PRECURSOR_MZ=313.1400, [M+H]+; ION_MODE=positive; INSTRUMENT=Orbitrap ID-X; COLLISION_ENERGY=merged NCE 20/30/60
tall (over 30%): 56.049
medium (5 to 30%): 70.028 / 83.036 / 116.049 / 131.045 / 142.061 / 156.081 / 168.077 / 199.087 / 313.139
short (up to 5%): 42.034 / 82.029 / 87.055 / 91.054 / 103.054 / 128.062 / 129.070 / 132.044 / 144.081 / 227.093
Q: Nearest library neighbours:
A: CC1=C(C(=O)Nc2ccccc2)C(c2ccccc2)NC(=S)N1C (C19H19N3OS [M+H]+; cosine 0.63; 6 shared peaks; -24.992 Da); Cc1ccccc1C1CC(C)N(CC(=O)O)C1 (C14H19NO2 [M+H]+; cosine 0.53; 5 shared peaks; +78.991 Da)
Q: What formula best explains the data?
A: C15H16N6O2
Q: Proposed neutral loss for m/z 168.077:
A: C8H7N3
Q: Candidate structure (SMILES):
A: O=C1NCCN1C(=O)N1CC(n2cc(-c3ccccc3)nn2)C1
